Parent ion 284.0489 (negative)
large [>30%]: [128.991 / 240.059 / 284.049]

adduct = [M-H]-
neutral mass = 285.0568
formula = C13H13ClFNO3
fragments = 240.059 C12H12ClFNO-; 128.991 C6H3ClF-
rdbe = 7
smiles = c1(C(=O)N2CCCC(C(=O)O)C2)cc(Cl)ccc1F
instrument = Orbitrap ID-X
collision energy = NCE 20
